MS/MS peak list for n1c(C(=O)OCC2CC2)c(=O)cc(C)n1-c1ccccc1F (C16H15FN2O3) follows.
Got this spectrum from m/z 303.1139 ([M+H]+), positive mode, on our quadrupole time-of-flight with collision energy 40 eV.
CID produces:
{"moz": [134.041, 136.056, 148.056, 160.044, 178.067, 203.062, 205.078, 231.057],
 "ab": [5, 3, 6, 23, 3, 100, 3, 6],
 "annotation": ["", "", "", "C9H5FN2+", "", "C11H8FN2O+", "C11H10FN2O+", "C12H8FN2O2+"]}
CCS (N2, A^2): 166.9
